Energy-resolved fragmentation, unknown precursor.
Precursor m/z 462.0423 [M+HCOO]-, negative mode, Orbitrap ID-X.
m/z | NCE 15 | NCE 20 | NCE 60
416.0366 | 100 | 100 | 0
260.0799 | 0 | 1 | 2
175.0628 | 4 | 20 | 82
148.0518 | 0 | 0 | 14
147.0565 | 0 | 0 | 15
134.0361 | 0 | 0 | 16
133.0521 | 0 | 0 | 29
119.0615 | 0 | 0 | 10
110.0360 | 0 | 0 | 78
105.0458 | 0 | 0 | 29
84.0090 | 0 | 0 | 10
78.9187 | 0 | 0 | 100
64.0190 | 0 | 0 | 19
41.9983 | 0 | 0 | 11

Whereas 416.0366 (C17H15BrN5O3-) is the most intense fragment under gentle conditions, 78.9187 (Br-) prevails under harsh ones.
Question: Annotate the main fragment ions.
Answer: 416.0366 C17H15BrN5O3-; 175.0628 C8H7N4O-; 148.0518 C7H6N3O-; 134.0361 C6H4N3O-; 133.0521 C6H5N4-; 78.9187 Br-; 64.0190 C4H2N-; 41.9983 CNO-
Question: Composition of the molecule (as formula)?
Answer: C17H16BrN5O3
Question: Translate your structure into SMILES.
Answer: Cc1c(C(=O)NCC(O)c2cccc(Br)c2)cnn1-c1ccc(=O)[nH]n1
